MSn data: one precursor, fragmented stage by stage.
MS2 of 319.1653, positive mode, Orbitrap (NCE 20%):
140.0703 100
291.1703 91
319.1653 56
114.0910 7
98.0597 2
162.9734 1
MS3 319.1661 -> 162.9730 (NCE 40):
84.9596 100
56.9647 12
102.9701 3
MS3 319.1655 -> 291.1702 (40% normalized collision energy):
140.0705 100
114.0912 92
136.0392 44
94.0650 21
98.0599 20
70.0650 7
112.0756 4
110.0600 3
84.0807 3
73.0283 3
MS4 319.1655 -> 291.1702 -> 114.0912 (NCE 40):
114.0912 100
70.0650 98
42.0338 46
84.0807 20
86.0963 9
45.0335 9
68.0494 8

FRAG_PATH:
C17H23N2O4+ -(CO)-> C16H23N2O3+ -(C10H11NO2)-> C6H12NO+
adduct: [M+H]+
formula: C17H22N2O4
smiles: CCCOc1ccccc1N1C(=O)CC(N2CCOCC2)C1=O
